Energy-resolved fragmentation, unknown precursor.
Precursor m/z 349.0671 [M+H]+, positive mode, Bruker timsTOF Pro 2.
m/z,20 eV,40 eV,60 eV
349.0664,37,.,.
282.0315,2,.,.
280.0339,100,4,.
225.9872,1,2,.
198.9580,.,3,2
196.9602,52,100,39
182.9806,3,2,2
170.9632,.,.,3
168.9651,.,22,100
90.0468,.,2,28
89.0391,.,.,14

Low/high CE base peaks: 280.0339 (C13H15BrNO+) / 168.9651 (C7H6Br+).
Question: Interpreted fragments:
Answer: 280.0339 C13H15BrNO+; 196.9602 C8H6BrO+; 168.9651 C7H6Br+; 90.0468 C7H6+; 89.0391 C7H5+
Question: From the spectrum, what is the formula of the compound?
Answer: C15H17BrN4O
Question: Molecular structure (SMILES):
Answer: Cc1cc(Br)cc(C(=O)N2CCC(n3cncn3)CC2)c1
